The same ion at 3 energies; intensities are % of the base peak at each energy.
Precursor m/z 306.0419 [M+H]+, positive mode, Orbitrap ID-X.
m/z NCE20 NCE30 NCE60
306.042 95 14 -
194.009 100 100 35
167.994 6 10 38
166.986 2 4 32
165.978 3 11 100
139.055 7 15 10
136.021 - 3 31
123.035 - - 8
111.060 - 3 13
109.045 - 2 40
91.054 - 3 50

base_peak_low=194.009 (C9H8NS2+); base_peak_high=165.978 (C7H4NS2+)
So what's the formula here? C15H12FNOS2. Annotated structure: n1c(SCCOc2ccccc2F)sc2ccccc12. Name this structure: Bernzothiazole, 2-[2-(2-fluorophenoxy)ethylthio]-.
